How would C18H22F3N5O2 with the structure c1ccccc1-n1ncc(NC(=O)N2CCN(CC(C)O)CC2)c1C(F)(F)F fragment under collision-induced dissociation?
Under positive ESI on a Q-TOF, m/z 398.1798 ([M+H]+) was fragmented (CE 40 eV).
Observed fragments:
234.0478 2 C11H6F2N3O+
145.1341 100 C7H17N2O+
127.1236 26 C7H15N2+
102.0922 2 C5H12NO+
98.0970 9 C6H12N+
84.0813 3 C5H10N+
84.0690 2 C4H8N2+
